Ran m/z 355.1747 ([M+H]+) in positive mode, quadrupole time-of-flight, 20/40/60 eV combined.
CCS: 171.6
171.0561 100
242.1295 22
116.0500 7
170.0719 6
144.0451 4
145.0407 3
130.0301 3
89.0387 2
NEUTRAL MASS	354.1667
CANDIDATE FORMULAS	C17H21F3N4O (+1.9 ppm), C11H26N6O5S (-3.1 ppm), C15H26N6S2 (+3.9 ppm); 52 CHNOPSFCl formulas within 10 ppm
FORMULA	C17H21F3N4O
FRAGMENTS	242.1295 C14H16N3O+; 171.0561 C10H7N2O+; 144.0451 C9H6NO+; 116.0500 C8H6N+
GROUPS	amide; tertiary amine; benzene ring; pyrazole; trifluoromethyl
SMILES	CCN(CCN(C)CC(F)(F)F)C(=O)c1ccccc1-n1cccn1
NAME	N-ethyl-N-{2-[methyl(2,2,2-trifluoroethyl)amino]ethyl}-2-(1H-pyrazol-1-yl)benzamide
